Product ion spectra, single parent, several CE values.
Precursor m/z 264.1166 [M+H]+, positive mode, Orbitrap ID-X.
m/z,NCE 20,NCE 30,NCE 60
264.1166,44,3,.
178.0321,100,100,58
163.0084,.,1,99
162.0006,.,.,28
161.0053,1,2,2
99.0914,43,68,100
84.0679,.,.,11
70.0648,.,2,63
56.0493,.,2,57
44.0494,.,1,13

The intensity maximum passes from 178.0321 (C9H8NOS+) at low energy to 99.0914 (C5H11N2+) at high energy.
{"fragments": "178.0321 C9H8NOS+; 163.0084 C8H5NOS+; 162.0006 C8H4NOS+; 99.0914 C5H11N2+; 84.0679 C4H8N2+; 70.0648 C4H8N+; 56.0493 C3H6N+; 44.0494 C2H6N+", "formula": "C13H17N3OS", "smiles": "COc1ccc2nc(CN3CCNCC3)sc2c1"}
